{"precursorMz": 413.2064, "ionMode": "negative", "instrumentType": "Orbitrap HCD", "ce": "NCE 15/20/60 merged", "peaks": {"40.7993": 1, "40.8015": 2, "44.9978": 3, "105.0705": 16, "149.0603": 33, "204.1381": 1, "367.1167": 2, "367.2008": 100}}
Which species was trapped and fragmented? [M+HCOO]-. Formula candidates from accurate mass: C20H27F3N2O (+1.8 ppm), C17H29ClN6O (-2.6 ppm), C12H26F2N8O3 (-3.8 ppm), C10H28N10O3S (+4.2 ppm), C22H28N2O3 (-4.9 ppm); 24 CHNOPSFCl formulas within 5 ppm. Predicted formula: C22H28N2O3. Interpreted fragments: 367.2008 C22H27N2O3-, 149.0603 C9H9O2-, 105.0705 C8H9-. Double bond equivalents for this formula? 10. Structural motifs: amide; methoxy; benzene ring. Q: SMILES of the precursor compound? O(C)c1cccc(C(=O)NN(C(=O)c2cc(C)cc(C)c2)C(C)(C)C)c1C. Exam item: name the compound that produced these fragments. Methoxyfenozide.
